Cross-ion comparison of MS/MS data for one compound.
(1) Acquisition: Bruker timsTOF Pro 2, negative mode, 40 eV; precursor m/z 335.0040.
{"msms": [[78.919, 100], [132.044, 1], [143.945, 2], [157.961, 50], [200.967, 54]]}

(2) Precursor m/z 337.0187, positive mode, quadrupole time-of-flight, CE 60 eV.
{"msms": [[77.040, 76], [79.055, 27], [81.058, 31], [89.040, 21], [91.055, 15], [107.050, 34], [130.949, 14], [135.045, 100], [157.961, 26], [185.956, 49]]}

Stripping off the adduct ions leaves 336.0113 from 335.0040 as [M-H]-, 336.0114 from 337.0187 as [M+H]+.
1. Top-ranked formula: C14H13BrN2O3
2. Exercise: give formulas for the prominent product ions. from the [M+H]+ precursor, 185.956 C6H5BrNO+, 135.045 C8H7O2+, 107.050 C7H7O+, 81.058 C5H7N+, 77.040 C6H5+
3. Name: 3-{[(4-bromo-1-methyl-1H-pyrrol-2-yl)formamido]methyl}benzoic acid
4. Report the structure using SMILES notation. Cn1cc(Br)cc1C(=O)NCc1cccc(C(=O)O)c1
